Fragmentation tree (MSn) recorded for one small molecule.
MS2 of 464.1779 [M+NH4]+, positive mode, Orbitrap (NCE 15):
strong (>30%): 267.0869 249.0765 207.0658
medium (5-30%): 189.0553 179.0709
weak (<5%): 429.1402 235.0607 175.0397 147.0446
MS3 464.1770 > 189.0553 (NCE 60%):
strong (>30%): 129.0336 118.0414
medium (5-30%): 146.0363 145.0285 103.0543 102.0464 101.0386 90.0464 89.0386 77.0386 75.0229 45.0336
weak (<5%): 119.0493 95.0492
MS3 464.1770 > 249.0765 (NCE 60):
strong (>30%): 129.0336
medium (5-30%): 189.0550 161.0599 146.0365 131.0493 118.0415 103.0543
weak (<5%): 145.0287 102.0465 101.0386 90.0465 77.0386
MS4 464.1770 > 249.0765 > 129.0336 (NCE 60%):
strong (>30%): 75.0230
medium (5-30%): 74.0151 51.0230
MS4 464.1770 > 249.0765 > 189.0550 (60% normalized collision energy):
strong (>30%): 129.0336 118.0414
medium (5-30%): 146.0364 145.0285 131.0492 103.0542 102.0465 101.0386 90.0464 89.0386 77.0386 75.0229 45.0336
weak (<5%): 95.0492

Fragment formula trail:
C19H30NO12+ -(C8H21NO9)-> C11H9O3+
C19H30NO12+ -(C6H17NO7)-> C13H13O5+ -(C4H8O4)-> C9H5O+
C19H30NO12+ -(C6H17NO7)-> C13H13O5+ -(C2H4O2)-> C11H9O3+
1. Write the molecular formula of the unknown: C19H26O12
2. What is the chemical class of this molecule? Terpene glycosides
3. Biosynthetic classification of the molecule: Terpenoids > Monoterpenoids
4. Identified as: Daphylloside
5. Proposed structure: O=C(OC)C1=COC(OC2OC(CO)C(O)C(O)C2O)C2C(COC(C)=O)=CC(O)C12
6. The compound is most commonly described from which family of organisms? Rubiaceae
